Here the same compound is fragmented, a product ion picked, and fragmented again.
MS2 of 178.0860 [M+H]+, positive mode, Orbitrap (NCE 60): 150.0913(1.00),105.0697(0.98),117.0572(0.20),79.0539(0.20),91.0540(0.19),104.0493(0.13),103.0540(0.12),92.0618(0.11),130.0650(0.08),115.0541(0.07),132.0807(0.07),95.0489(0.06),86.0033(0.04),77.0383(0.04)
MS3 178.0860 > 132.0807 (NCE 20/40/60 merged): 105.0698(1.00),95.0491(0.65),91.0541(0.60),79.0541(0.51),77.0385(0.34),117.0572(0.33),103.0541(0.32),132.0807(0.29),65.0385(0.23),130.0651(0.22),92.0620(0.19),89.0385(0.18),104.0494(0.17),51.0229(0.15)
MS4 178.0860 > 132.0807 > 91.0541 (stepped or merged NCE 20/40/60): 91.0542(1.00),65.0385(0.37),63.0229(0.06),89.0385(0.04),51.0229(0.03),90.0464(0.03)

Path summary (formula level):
C10H12NO2+ -(CH2O2)-> C9H10N+ -(C2H3N)-> C7H7+
1. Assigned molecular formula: C10H11NO2
2. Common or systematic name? 5,6,7,8-tetrahydroisoquinoline-3-carboxylic acid
3. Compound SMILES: O=C(O)c1cc2c(cn1)CCCC2
